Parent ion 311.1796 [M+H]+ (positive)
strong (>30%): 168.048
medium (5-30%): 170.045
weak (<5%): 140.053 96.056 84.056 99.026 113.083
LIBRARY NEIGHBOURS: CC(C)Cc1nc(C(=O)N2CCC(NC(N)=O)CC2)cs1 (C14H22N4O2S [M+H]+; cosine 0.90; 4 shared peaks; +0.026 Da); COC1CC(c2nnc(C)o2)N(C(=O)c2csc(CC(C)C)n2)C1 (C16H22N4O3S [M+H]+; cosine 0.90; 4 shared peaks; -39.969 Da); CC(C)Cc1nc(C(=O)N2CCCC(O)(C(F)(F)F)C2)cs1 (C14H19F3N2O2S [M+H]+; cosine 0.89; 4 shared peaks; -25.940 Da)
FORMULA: C16H26N2O2S
FRAGMENTS: 168.048 C8H10NOS+; 140.053 C7H10NS+; 96.056 C6H8O+
GROUPS: amide; alcohol; thiazole
SMILES: CC(C)Cc1nc(C(=O)N2CCC(O)CC(C)(C)C2)cs1
INSTRUMENT: Bruker timsTOF Pro 2
COLLISION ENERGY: 40 eV
CCS: 175.2
